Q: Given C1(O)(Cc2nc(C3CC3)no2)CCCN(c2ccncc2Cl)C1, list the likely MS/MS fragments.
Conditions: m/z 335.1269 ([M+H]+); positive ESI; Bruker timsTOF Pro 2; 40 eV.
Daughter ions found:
114.011 4 C5H5ClN+
129.022 2 C5H6ClN2+
141.022 7 C6H6ClN2+
155.038 6 C7H8ClN2+
183.033 2 C8H8ClN2O+
189.102 3 C11H13N2O+
207.069 6 C11H12ClN2+
211.064 100 C10H12ClN2O+
335.127 2 C16H20ClN4O2+
CCS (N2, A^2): 178.5
